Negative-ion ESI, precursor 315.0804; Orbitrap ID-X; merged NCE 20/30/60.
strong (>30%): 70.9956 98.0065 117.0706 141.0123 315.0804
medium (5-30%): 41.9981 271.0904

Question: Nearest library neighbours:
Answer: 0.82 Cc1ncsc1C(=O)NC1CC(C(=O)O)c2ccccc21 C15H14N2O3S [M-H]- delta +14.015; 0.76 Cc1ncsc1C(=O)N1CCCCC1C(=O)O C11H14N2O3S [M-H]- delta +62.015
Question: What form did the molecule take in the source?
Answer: [M-H]-
Question: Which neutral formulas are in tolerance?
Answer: C13H20ClF3OS (+0.4 ppm), C12H20F3O2PS (+1.0 ppm), C16H16N2O3S (-1.5 ppm), C11H19F2O6P (-3.3 ppm), C9H13FN8O2S (+3.3 ppm); 34 CHNOPSFCl formulas within 5 ppm
Question: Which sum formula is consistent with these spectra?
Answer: C16H16N2O3S
Question: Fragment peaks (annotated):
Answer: 141.0123 C5H5N2OS-, 117.0706 C9H9-, 98.0065 C4H4NS-
Question: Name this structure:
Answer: (3S,4R)-1-(4-methyl-1,3-thiazole-5-carbonyl)-4-phenylpyrrolidine-3-carboxylic acid
Question: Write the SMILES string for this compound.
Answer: Cc1ncsc1C(=O)N1CC(C(=O)O)C(c2ccccc2)C1
